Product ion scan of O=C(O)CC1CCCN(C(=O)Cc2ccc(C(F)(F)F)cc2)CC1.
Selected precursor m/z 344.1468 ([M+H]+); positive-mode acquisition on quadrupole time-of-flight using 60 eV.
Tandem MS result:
mz_values = [67.0551, 77.0398, 79.0553, 80.0504, 81.0580, 81.0708, 93.0704, 94.0657, 95.0861, 96.0814, 98.0972, 109.0454, 112.1127, 119.0300, 139.0361, 140.1075, 159.0424]
intensity_values = [26, 29, 68, 35, 37, 32, 22, 32, 48, 739, 37, 323, 62, 33, 44, 66, 1000]
Collision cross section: 178.5
